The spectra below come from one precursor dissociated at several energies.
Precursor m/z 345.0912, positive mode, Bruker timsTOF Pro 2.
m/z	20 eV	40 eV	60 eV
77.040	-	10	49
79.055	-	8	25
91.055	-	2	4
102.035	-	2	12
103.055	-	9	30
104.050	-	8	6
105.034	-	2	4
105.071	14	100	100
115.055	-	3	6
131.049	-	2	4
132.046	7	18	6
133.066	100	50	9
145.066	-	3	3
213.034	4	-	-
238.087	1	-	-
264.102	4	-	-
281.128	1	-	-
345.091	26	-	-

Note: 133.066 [C9H9O+] is the top peak at low CE, replaced by 105.071 [C8H9+] once the energy is high.
What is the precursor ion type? [M+H]+
Fragment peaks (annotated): 133.066 C9H9O+, 132.046 C8H6NO+, 105.071 C8H9+, 103.055 C8H7+, 102.035 C7H4N+, 79.055 C6H7+, 77.040 C6H5+
Chemical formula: C17H16N2O4S
Inferred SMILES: c1cccc2c(CS(=O)(=O)NC3COc4ccccc4C3)noc12
